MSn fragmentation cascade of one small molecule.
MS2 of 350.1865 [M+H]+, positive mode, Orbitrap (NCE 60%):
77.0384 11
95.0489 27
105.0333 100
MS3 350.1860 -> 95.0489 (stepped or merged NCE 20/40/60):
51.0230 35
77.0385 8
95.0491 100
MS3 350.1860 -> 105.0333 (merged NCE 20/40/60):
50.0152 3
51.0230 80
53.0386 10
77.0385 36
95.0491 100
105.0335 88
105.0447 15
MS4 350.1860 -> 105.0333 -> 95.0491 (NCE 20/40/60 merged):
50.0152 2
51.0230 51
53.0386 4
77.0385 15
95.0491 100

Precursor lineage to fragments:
C21H24N3O2+ -(C14H19N3O)-> C7H5O+
- What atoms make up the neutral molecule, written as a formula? C21H23N3O2
- Propose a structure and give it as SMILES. CCCCCCn1c(O)c(N=NC(=O)c2ccccc2)c2ccccc21
